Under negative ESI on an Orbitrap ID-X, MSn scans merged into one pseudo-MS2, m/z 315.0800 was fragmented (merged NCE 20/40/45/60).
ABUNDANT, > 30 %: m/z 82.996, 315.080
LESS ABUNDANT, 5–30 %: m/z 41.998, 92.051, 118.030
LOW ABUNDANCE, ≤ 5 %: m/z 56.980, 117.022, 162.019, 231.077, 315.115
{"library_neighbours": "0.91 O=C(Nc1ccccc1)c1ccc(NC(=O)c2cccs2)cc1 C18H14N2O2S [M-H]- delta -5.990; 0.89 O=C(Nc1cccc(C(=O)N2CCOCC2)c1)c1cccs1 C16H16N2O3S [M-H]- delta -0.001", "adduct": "[M-H]-", "formula": "C16H16N2O3S", "precursor_ion": "C16H15N2O3S-", "fragments": "118.030 C7H4NO-, 92.051 C6H6N-, 82.996 C4H3S-, 41.998 CNO-", "diagnostic_ions": "41.998 = cyanate", "groups": "amide, benzene ring, morpholine, thiophene", "smiles": "O=C(Nc1ccc(C(=O)N2CCOCC2)cc1)c1cccs1"}
